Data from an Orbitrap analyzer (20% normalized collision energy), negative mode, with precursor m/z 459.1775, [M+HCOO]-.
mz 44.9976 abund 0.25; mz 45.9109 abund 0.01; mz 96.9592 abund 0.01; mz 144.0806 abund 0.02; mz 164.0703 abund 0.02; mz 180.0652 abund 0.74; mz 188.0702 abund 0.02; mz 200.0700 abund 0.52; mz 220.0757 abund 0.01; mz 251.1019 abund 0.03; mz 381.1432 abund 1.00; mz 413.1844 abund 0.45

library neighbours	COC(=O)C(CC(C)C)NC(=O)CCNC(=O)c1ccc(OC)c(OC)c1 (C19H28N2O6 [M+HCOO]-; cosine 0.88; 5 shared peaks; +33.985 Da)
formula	C22H26N2O6
smiles	C(=O)(OC)C(Cc1ccccc1)NC(=O)CCNC(=O)c1ccc(OC)c(OC)c1
